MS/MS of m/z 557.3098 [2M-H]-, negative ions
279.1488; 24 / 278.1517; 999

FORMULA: C14H21N3O3
PRECURSOR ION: C28H41N6O6-
FRAGMENTS: 278.1517 C14H20N3O3-
INSTRUMENT: Bruker timsTOF Pro 2
COLLISION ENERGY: 20 eV
CCS: 236.4
